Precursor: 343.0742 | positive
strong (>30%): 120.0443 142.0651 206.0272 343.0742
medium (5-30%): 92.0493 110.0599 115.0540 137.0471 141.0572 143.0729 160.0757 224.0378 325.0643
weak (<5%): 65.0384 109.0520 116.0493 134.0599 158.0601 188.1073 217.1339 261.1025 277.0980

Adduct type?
[M+H]+
Empirical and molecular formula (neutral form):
C17H14N2O4S
Major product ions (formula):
325.0643 C17H13N2O3S+; 206.0272 C10H8NO2S+; 143.0729 C10H9N+; 142.0651 C10H8N+; 137.0471 C7H7NO2+; 120.0443 C7H6NO+; 110.0599 C6H8NO+; 92.0493 C6H6N+
Propose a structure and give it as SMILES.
Cc1cc(S(=O)(=O)Nc2cccc(C(=O)O)c2)c2ncccc2c1
Instrument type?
Orbitrap ID-X
Which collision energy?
merged NCE 20/30/60
